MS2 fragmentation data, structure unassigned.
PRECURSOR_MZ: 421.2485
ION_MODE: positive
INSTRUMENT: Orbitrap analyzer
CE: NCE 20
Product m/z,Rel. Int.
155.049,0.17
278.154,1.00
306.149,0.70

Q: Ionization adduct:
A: [M+H]+
Q: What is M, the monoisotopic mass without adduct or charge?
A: 420.2413
Q: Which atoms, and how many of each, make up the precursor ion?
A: C26H33N2O3+
Q: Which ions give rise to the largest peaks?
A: 306.149 C20H20NO2+, 278.154 C19H20NO+, 155.049 C11H7O+
Q: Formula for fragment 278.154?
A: C19H20NO+
Q: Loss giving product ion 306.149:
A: C6H13NO
Q: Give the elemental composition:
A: C26H32N2O3
Q: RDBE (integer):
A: 12
Q: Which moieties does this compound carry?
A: amide, alcohol, benzene ring, pyrrolidine
Q: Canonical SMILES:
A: O=C(C1CC2CCCCC2N1C(=O)c1ccc2ccccc2c1)N1CCCC(O)CC1
